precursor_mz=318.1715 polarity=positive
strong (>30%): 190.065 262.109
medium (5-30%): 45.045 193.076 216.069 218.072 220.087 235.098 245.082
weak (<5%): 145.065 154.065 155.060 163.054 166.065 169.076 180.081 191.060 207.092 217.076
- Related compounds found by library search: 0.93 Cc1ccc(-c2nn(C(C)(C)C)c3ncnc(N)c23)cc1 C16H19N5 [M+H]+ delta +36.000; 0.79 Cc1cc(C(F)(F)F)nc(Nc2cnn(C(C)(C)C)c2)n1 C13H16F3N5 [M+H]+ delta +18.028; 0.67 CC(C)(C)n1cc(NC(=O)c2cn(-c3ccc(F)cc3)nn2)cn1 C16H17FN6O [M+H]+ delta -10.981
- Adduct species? [M+H]+
- Candidate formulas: C19H19N5 (+0.6 ppm), C11H20F5N5 (+1.1 ppm), C11H23N7O2S (+2.6 ppm), C16H20FN5O (-3.0 ppm); 13 CHNOPSFCl formulas within 5 ppm
- Best-fit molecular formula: C19H19N5
- What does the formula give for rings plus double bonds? 13
- What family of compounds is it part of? Benzenoids > Naphthalenes
- Structure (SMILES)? CC(C)(C)n1nc(-c2cccc3ccccc23)c2c(N)ncnc21
- Instrument: Orbitrap ID-X
- Energy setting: NCE 60%
